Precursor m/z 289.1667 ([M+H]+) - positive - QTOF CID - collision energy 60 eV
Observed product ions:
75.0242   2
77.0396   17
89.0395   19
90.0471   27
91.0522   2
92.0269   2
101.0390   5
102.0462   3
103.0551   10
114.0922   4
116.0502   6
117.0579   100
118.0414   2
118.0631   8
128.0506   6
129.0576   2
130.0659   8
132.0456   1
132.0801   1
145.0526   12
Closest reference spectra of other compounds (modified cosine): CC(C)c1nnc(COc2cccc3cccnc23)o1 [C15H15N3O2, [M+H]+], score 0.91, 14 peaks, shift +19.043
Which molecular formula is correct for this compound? C15H20N4O2
What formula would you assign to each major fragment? 90.0471 C7H6+, 89.0395 C7H5+, 77.0396 C6H5+
SMILES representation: N1(Cc2cn(-c3cccc(OC)c3)nn2)CCOCC1C
